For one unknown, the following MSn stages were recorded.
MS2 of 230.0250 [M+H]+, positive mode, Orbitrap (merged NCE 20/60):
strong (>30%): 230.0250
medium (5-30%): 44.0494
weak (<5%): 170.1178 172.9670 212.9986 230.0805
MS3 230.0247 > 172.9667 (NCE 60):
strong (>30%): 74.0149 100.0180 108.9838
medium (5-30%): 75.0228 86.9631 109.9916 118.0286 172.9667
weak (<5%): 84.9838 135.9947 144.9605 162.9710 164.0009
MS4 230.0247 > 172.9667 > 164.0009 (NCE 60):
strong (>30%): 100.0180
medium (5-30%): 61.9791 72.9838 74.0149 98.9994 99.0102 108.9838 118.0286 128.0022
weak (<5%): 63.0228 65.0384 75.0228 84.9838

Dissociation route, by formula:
C9H10Cl2N3+ -(C3H7N)-> C6H3Cl2N2+
State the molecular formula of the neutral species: C9H9Cl2N3. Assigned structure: Clc1cccc(Cl)c1NC1=NCCN1. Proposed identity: clonidine.
